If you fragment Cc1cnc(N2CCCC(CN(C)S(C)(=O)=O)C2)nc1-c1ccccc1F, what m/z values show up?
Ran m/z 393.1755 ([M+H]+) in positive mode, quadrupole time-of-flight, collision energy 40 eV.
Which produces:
110.097,0.16 (C7H12N+); 204.094,0.08 (C11H11FN3+); 216.094,0.24 (C12H11FN3+); 230.109,1.00 (C13H13FN3+); 242.110,0.08 (C14H13FN3+); 256.125,0.18 (C15H15FN3+); 268.125,0.14 (C16H15FN3+); 270.141,0.67 (C16H17FN3+); 282.141,0.08 (C17H17FN3+); 283.148,0.12; 284.156,0.37 (C17H19FN3+); 393.176,0.67 (C19H26FN4O2S+)
CCS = 192.8
